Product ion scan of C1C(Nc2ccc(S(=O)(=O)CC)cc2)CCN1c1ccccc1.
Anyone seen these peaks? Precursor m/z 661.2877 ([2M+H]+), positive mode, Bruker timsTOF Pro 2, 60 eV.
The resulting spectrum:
Minor: 104.0490 [C7H6N+] 145.0886 [C10H11N+] | Intermediate: 106.0652 [C7H8N+] 118.0651 [C8H8N+] 331.1473 [C18H23N2O2S+] | Dominant: 146.0967 [C10H12N+]
